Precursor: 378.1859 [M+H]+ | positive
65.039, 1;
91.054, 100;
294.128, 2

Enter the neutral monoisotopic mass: 377.1773. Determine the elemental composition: C19H27N3O3S. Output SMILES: CCC(C)n1cnc(S(=O)(=O)N(Cc2ccccc2)C(CO)C2CC2)c1. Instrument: Bruker timsTOF Pro 2. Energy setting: 40 eV. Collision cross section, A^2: 184.0.
